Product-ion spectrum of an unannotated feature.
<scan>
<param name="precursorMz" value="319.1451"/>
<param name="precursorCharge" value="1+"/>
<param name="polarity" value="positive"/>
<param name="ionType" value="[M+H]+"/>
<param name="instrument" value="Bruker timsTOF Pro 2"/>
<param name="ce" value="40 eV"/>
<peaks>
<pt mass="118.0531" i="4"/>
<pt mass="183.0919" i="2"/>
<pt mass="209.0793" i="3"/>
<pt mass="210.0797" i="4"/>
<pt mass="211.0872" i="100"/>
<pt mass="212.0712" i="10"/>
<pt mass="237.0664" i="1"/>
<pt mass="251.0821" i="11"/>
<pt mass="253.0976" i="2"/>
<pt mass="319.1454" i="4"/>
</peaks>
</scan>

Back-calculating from [M+H]+, 319.1451 - 1.0073 yields a neutral mass of 318.1378 Da.
Elemental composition C20H18N2O2 (+3.1 ppm, RDBE 13), picked from 45 formulas within 10 ppm.
Fragment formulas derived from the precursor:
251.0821 C15H11N2O2+, loss of C5H8
211.0872 C13H11N2O+, loss of C7H8O
210.0797 C13H10N2O+, loss of C7H9O
Each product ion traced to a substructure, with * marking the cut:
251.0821 *CC(=O)Nc1ccc(-c2nc3ccccc3o2)cc1
211.0872 *Nc1ccc(-c2nc3ccccc3o2)cc1
210.0797 *Nc1ccc(-c2nc3ccccc3o2)cc1
Everything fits c1cc(NC(=O)CC2C=CCC2)ccc1-c1nc2ccccc2o1, a C20H18N2O2 molecule.
